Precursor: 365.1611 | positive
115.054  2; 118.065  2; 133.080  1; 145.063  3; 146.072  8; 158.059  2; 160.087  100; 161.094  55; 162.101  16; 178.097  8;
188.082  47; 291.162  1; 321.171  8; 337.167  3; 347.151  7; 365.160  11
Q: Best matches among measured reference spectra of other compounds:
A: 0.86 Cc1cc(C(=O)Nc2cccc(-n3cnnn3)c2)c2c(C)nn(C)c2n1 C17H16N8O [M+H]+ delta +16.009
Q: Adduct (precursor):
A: [M+H]+
Q: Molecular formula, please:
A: C20H20N4O3
Q: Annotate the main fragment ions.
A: 321.171 C19H21N4O+, 188.082 C10H10N3O+, 162.101 C9H12N3+, 160.087 C9H10N3+, 146.072 C8H8N3+
Q: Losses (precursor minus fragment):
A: CO2 (carbon dioxide) to 321.171
Q: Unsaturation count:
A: 13
Q: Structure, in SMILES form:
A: Cc1cc(C(=O)Nc2ccc(C3CC3C(=O)O)cc2)c2c(C)nn(C)c2n1
Q: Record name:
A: rac-(1R,2R)-2-(4-{1,3,6-trimethyl-1H-pyrazolo[3,4-b]pyridine-4-amido}phenyl)cyclopropane-1-carboxylic acid
Q: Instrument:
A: Bruker timsTOF Pro 2
Q: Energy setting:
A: 40 eV
Q: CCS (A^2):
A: 269.7
